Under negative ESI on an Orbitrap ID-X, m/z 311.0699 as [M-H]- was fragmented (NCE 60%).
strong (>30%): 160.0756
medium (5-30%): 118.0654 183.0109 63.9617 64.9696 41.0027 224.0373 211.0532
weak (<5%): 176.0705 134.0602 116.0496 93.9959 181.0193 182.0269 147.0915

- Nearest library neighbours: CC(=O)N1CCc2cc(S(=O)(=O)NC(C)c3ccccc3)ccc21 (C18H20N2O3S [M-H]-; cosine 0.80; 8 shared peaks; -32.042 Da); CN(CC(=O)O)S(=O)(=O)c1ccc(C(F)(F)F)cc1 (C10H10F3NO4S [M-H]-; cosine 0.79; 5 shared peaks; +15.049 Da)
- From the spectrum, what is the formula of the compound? C13H16N2O5S
- The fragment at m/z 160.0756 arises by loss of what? C3H5NO4S
- Tentative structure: CC(=O)N1CCc2ccc(S(=O)(=O)N(C)CC(=O)O)cc21
